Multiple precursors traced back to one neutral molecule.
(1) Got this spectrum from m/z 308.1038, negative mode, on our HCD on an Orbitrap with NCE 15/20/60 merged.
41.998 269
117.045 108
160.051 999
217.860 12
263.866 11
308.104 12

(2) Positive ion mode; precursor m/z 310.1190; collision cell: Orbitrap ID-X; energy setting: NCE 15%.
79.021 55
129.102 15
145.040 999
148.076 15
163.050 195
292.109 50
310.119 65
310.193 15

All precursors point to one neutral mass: 309.1111 from 308.1038 as [M-H]-, 309.1117 from 310.1190 as [M+H]+.
Question: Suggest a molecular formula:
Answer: C17H15N3O3
Question: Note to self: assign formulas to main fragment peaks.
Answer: from the [M+H]+ precursor, 292.109 C17H14N3O2+; 145.040 C8H5N2O+
Question: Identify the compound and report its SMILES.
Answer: O=C(NCC(C(=O)O)c1ccccc1)c1cnn2ccccc12
Question: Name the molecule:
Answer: 2-phenyl-3-({pyrazolo[1,5-a]pyridin-3-yl}formamido)propanoic acid
